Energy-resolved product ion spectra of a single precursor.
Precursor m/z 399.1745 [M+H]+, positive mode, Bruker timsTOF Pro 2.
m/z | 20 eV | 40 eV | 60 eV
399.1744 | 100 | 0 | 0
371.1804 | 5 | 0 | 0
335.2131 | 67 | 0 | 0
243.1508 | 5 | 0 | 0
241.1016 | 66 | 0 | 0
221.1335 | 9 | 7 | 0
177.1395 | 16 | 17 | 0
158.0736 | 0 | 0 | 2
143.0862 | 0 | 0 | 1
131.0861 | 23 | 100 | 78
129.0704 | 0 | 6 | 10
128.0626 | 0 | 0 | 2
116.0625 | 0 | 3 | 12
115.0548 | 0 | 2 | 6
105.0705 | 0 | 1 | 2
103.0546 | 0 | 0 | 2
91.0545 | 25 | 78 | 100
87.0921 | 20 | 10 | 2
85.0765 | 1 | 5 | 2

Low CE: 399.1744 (C22H27N2O3S+) most intense. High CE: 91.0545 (C7H7+) most intense.
1. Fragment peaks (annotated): 131.0861 C10H11+; 129.0704 C10H9+; 116.0625 C9H8+; 91.0545 C7H7+; 87.0921 C4H11N2+
2. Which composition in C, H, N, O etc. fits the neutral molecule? C22H26N2O3S
3. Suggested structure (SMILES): O=C(Cc1ccc2c(c1)CCC2)N1CCN(S(=O)(=O)Cc2ccccc2)CC1
